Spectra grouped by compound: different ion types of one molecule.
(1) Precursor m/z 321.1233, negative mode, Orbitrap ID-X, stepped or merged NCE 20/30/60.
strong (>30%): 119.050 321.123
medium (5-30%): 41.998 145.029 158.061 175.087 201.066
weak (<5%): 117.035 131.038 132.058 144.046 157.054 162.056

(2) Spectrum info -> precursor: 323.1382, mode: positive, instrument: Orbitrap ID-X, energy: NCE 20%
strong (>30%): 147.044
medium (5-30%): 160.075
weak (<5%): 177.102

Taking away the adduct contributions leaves 322.1306 from 321.1233 as [M-H]-, 322.1309 from 323.1382 as [M+H]+.
Elemental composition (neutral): C19H18N2O3
Fragmentation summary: from the [M+H]+ precursor, 160.075 C10H10NO+, 147.044 C9H7O2+
What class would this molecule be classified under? Organoheterocyclic compounds / Indoles and derivatives
What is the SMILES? c1cc2[nH]cc(CCNC(=O)C=Cc3ccc(O)cc3)c2cc1O
Assigned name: N-(p-Coumaroyl) Serotonin
